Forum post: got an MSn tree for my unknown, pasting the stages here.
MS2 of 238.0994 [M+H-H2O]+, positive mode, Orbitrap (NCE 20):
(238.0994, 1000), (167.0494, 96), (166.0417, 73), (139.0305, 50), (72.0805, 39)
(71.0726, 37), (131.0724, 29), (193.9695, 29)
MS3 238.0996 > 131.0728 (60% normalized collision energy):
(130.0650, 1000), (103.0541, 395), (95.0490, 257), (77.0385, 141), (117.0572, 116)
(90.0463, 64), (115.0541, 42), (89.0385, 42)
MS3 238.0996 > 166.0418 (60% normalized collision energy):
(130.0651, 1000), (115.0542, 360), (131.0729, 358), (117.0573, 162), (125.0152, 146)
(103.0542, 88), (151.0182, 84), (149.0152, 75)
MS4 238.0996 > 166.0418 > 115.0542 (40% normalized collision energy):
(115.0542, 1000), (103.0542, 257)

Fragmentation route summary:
C13H17ClNO+ -(C4H8ClO)-> C9H9N+
C13H17ClNO+ -(C4H8O)-> C9H9ClN+ -(ClH2N)-> C9H7+
Elemental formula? C13H18ClNO2. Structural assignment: CC(NC(C)(C)CO)C(=O)c1cccc(Cl)c1. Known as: hydroxybupropion.
